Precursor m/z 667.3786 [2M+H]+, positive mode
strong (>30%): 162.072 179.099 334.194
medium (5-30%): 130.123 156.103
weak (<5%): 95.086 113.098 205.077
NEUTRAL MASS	333.1853
FORMULA	C18H24FN3O2
PRECURSOR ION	C36H49F2N6O4+
FRAGMENTS	205.077 C11H10FN2O+; 156.103 C8H14NO2+; 130.123 C7H16NO+
SMILES	c12ccc(F)cc1c(CCNC(=O)NCC1CCOC(C)C1)c[nH]2
NAME	3-[2-(5-fluoro-1H-indol-3-yl)ethyl]-1-[(2-methyloxan-4-yl)methyl]urea
INSTRUMENT	Bruker timsTOF Pro 2
COLLISION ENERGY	40 eV
CCS	253.2
